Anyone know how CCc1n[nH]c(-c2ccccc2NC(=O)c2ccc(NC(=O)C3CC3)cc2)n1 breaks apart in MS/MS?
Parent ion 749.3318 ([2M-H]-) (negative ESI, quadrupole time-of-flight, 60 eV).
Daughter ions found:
30-100% at m/z 374.162 [C21H20N5O2-].
5-30% at m/z 160.077 [C10H10NO-], 213.077 [C11H9N4O-], 356.151 [C21H18N5O-].
0-5% at m/z 301.110.
Collision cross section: 267.0
